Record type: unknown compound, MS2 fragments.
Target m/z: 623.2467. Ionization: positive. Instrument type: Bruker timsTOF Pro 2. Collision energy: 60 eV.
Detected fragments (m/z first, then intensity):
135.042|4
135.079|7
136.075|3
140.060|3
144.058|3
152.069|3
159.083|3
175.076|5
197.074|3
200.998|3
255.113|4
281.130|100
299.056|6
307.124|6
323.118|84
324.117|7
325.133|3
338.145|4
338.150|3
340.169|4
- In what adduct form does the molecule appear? [2M+Na]+
- Which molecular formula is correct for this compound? C14H18F2N2O3
- Candidate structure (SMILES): c1cc(C(=O)N(C)CC2CCCO2)cc(OCC(F)F)n1
- Identity: 2-(2,2-difluoroethoxy)-N-methyl-N-{[(2S)-oxolan-2-yl]methyl}pyridine-4-carboxamide
